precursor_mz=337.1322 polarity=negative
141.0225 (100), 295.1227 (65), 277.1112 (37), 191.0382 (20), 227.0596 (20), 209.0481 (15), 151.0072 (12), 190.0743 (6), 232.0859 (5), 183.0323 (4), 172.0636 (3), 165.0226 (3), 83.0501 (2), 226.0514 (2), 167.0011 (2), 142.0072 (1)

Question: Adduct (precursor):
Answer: [M-H]-
Question: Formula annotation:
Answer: C17H23ClN2O3
Question: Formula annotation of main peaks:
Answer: 295.1227 C15H20ClN2O2-; 277.1112 C15H18ClN2O-; 227.0596 C10H12ClN2O2-; 209.0481 C10H10ClN2O-; 191.0382 C10H8ClN2-; 190.0743 C10H10N2O2-; 151.0072 C7H4ClN2-; 141.0225 C6H6ClN2-
Question: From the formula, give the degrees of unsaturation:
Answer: 7
Question: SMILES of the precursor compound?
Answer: C(=O)(Nc1cc(Cl)ccc1NC(C)=O)C(CC)OC1CCCC1
Question: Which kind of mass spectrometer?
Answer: Bruker timsTOF Pro 2
Question: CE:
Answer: 40 eV
Question: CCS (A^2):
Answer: 184.5
